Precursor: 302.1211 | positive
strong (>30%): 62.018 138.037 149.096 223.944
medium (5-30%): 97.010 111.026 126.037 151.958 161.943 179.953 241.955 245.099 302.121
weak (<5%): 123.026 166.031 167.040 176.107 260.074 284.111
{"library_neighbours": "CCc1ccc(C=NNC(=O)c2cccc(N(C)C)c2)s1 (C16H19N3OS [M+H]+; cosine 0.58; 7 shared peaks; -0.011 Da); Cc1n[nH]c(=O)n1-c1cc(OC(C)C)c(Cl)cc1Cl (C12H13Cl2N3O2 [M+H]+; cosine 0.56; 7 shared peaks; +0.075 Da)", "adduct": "[M+H-H2O]+", "candidate_formulas": "C17H21NO3S (+0.5 ppm), C7H17ClF3N9 (-1.1 ppm), C12H24F3NOS2 (-2.4 ppm), C11H22N5O2PS (+3.8 ppm); 20 CHNOPSFCl formulas within 5 ppm", "formula": "C17H21NO3S", "instrument": "Orbitrap ID-X", "collision_energy": "NCE 20%"}
